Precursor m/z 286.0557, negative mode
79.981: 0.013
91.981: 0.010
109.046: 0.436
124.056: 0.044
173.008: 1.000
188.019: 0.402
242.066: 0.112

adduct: [M-H]-
candidate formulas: C12H14FNO4S (+0.8 ppm), C8H13F3N3O3P (-5.9 ppm), C9H13ClF3N3O2 (-6.5 ppm), C9H14N5O2PS (+8.3 ppm); 37 CHNOPSFCl formulas within 10 ppm
formula: C12H14FNO4S
fragments: 242.066 C11H13FNO2S-; 188.019 C7H7FNO2S-; 173.008 C7H6FO2S-; 109.046 C7H6F-
neutral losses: CO2 (carbon dioxide) to 242.066
smiles: Cc1cc(F)ccc1S(=O)(=O)N1CCC(C(=O)O)C1
instrument: Bruker timsTOF Pro 2
collision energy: 40 eV
ccs: 159.6
